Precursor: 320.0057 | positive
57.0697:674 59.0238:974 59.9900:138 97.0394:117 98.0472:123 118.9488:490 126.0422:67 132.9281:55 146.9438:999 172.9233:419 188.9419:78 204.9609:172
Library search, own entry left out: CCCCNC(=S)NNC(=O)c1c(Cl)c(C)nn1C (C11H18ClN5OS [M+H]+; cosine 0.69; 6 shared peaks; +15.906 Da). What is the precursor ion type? [M+H]+. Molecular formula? C10H14BrN3O2S. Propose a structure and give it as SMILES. c1cc(C(=O)NNC(=S)NCC(C)C)oc1Br. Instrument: Orbitrap ID-X. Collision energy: NCE 60%.
